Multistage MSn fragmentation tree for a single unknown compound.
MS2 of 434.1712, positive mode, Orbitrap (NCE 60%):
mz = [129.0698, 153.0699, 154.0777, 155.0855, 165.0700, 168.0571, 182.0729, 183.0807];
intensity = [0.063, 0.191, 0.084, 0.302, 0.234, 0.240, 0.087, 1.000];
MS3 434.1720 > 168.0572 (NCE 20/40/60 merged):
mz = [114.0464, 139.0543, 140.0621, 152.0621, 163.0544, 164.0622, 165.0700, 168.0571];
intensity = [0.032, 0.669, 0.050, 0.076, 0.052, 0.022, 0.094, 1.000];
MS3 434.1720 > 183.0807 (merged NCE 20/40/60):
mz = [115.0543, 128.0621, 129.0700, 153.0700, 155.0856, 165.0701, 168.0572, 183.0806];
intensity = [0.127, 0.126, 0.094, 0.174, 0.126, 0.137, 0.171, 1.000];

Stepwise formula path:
C24H24N3O5+ -(C12H16N3O4)-> C12H8O+
C24H24N3O5+ -(C11H13N3O4)-> C13H11O+
adduct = [M+H]+
formula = C24H23N3O5
class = Benzene and substituted derivatives / Diphenylethers
smiles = O=C(Oc1ccc([N+](=O)[O-])cc1)N1CCN(Cc2cccc(Oc3ccccc3)c2)CC1
